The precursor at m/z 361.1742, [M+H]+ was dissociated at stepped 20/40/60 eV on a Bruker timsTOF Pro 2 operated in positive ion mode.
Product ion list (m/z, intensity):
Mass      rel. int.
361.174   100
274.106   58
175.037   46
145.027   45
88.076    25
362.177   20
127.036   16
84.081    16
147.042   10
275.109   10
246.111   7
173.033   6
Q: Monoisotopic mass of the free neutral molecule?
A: 360.1661
Q: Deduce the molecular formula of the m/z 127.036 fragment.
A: C7H5F2+
Q: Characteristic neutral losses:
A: C4H9NO (morpholine) to 274.106
Q: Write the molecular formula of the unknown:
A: C17H23F3N2O3
Q: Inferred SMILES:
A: CC(C)(CNC(=O)COc1cccc(C(F)(F)F)c1)N1CCOCC1
